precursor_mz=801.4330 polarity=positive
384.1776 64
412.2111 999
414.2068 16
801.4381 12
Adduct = [2M+Na]+
Formula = C23H27N5O
Precursor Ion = C46H54N10NaO2+
Smiles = Cc1cc(C)nc(-n2nc(C)c(CC(=O)NC3(c4ccccc4)CCC3)c2C)n1
Instrument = Bruker timsTOF Pro 2
Collision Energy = stepped 20/40/60 eV
Ccs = 290.4
